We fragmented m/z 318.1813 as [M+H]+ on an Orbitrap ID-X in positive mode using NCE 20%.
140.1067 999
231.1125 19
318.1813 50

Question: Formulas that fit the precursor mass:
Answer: C17H23N3O3 (+0.3 ppm), C13H27F3NO2P (+2.8 ppm), C14H24FN3O4 (-3.3 ppm); 13 CHNOPSFCl formulas within 5 ppm
Question: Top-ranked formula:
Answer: C17H23N3O3
Question: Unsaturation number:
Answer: 8
Question: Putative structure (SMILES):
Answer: CNC(=O)c1cccc(NC(=O)C2(N3CCOCC3)CCC2)c1
Question: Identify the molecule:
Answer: N-methyl-3-[1-(morpholin-4-yl)cyclobutaneamido]benzamide
